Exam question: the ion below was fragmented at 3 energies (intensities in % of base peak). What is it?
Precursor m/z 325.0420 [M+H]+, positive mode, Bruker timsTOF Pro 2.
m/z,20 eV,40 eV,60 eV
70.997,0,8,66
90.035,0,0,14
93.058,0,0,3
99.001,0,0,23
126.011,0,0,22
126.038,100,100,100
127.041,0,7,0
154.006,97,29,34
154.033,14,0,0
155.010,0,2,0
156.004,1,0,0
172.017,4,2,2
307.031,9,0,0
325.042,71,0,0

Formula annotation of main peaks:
154.033 C7H8NOS+; 154.006 C7H5ClNO+; 126.038 C6H8NS+; 126.011 C6H5ClN+; 90.035 C6H4N+
Provide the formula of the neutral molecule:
C14H13ClN2O3S
Proposed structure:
CCc1nc(CC(=O)Nc2ccc(C(=O)O)c(Cl)c2)cs1
